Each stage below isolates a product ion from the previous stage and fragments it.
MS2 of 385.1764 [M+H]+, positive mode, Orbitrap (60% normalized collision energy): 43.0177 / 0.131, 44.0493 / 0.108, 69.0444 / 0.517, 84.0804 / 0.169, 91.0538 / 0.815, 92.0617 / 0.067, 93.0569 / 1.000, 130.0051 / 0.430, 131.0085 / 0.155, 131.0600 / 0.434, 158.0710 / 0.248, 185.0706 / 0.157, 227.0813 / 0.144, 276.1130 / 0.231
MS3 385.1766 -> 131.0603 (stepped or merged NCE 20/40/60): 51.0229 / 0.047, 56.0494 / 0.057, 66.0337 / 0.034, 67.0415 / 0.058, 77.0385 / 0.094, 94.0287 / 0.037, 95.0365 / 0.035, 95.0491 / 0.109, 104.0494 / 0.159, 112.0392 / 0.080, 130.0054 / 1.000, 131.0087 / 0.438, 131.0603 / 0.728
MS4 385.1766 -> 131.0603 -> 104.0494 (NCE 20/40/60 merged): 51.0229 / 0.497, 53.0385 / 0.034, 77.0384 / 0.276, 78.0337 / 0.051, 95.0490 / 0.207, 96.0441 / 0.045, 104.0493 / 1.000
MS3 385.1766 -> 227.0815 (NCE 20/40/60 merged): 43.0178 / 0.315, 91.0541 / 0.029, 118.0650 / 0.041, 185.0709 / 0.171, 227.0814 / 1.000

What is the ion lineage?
C22H21N6O+ -(C14H14N4O)-> C8H7N2+ -(CHN)-> C7H6N+
{"formula": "C22H20N6O", "smiles": "Cc1nc(Nc2ccc(NC(=O)Cc3ccccc3)cc2)cc(-n2ccnc2)n1"}
